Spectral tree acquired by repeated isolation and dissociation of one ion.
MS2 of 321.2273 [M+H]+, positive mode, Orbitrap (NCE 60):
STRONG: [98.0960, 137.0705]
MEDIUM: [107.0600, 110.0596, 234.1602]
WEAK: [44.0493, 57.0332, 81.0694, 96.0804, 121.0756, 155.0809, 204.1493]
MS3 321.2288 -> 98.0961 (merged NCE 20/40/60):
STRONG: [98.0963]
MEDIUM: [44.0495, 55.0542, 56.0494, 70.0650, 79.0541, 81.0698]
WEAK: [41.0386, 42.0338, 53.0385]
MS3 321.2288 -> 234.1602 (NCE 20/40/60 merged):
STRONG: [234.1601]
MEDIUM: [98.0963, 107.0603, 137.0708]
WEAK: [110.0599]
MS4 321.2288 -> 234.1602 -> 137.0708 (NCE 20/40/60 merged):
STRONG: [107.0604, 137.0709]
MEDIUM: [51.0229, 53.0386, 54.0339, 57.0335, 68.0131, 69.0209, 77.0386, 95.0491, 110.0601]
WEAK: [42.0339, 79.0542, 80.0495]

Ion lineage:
C17H29N4O2+ -(C11H17N3O2)-> C6H12N+
C17H29N4O2+ -(C4H9NO)-> C13H20N3O+ -(C6H11N)-> C7H9N2O+
Proposed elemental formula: C17H28N4O2
Output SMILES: C1CCN(Cc2n[nH]c3c2COCC3)C(CN2CCOCC2)C1
